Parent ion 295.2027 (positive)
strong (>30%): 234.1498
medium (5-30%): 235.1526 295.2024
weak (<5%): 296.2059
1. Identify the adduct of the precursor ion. [M+H]+
2. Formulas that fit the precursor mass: C13H27FN2O4 (-0.2 ppm), C14H31O4P (-1.9 ppm), C16H26N2O3 (+3.7 ppm), C9H23FN8O2 (+8.9 ppm); 15 CHNOPSFCl formulas within 10 ppm
3. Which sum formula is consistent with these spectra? C16H26N2O3
4. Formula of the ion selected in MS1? C16H27N2O3+
5. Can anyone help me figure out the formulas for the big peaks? 234.1498 C14H20NO2+
6. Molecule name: 2-({1-[2-(2-methoxyphenoxy)ethyl]piperidin-3-yl}amino)ethan-1-ol
7. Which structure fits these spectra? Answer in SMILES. COc1ccccc1OCCN1CCCC(NCCO)C1
8. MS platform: Bruker timsTOF Pro 2
9. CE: 20 eV
